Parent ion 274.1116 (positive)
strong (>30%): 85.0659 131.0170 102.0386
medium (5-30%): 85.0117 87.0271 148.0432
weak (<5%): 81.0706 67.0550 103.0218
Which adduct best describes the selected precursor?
[M+H]+
Give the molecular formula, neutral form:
C12H19NO4S
Give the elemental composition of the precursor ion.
C12H20NO4S+
rdbe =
4
Structural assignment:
O=C(CC1CCCCO1)NC1(C(=O)O)CCSC1
Instrument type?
Bruker timsTOF Pro 2
Energy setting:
40 eV
Collision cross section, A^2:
159.4
